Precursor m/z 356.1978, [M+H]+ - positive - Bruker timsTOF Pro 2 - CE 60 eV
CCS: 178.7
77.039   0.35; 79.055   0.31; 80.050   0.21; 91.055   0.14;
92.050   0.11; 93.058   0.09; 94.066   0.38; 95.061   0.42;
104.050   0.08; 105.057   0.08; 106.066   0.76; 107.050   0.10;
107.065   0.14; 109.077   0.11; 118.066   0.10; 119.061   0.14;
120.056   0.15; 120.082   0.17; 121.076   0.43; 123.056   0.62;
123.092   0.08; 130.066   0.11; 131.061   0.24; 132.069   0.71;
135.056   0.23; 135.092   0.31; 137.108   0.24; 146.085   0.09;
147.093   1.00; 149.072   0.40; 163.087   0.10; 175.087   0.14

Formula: C20H25N3O3
Precursor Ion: C20H26N3O3+
Fragments: 149.072 C8H9N2O+, 147.093 C9H11N2+, 132.069 C8H8N2+, 123.056 C6H7N2O+, 121.076 C7H9N2+, 106.066 C7H8N+, 95.061 C5H7N2+, 94.066 C6H8N+
Smiles: CC1COc2ccccc2CN1C(=O)c1cn(C)nc1C1CCOCC1
